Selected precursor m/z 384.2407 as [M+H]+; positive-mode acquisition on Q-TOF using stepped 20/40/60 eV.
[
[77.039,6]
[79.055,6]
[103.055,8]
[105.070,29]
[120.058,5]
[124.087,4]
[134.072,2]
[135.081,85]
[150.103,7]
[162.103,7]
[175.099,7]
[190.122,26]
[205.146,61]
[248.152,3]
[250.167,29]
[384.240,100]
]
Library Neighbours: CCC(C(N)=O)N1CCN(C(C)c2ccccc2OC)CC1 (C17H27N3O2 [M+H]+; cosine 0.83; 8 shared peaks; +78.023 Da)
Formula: C21H29N5O2
Diagnostic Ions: 77.039 = phenyl
Smiles: COc1ccccc1C(C)NC(=O)CN1CCN(c2cc(C3CC3)n[nH]2)CC1
